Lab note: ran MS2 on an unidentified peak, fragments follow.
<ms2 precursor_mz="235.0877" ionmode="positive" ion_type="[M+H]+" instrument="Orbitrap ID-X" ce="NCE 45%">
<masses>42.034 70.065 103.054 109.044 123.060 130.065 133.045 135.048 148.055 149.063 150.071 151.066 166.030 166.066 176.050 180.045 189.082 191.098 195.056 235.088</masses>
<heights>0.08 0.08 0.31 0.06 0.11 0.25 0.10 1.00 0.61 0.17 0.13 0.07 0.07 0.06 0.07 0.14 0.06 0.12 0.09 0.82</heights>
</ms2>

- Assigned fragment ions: 191.098 C11H12FN2+; 189.082 C11H10FN2+; 109.044 C7H6F+
- Which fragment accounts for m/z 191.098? C11H12FN2+
- Which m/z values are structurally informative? 109.044 = fluorobenzyl
- Formula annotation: C12H11FN2O2
- Degree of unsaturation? 8
- SMILES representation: Cc1cc(C)n(-c2ccc(C(=O)O)cc2F)n1
- Structure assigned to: 4-(3,5-dimethyl-1H-pyrazol-1-yl)-3-fluorobenzoic acid
